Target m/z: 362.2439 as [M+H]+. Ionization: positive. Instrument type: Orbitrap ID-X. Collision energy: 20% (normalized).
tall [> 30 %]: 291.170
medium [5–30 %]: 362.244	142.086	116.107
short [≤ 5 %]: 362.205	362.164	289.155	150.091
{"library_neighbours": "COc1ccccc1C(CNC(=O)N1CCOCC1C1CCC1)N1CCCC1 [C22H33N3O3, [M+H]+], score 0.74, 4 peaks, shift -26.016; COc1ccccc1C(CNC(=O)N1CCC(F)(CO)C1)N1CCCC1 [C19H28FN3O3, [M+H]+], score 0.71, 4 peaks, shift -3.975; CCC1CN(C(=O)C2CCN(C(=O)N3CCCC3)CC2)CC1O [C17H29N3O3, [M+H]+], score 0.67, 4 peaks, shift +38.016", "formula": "C20H31N3O3", "fragments": "291.170 C16H23N2O3+; 150.091 C9H12NO+; 142.086 C7H12NO2+; 116.107 C6H14NO+", "neutral_losses": "C4H9N (pyrrolidine) to 291.170", "smiles": "C1CCN(C(CNC(=O)N2CCOC(C)(C)C2)c2ccc(OC)cc2)C1"}
